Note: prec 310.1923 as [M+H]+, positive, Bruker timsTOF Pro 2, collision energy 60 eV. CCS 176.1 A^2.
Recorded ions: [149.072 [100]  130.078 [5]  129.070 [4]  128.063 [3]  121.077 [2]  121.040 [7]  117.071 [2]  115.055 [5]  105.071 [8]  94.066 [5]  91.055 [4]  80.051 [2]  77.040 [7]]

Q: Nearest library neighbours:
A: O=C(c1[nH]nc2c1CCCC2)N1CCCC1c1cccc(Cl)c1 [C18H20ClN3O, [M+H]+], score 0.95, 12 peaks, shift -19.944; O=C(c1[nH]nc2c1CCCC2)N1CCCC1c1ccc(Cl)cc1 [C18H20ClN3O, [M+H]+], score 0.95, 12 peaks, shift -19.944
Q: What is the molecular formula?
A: C19H23N3O
Q: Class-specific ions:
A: 91.055 = benzyl/tropylium, 77.040 = phenyl
Q: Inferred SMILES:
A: Cc1ccccc1C1CCCN1C(=O)c1[nH]nc2c1CCCC2
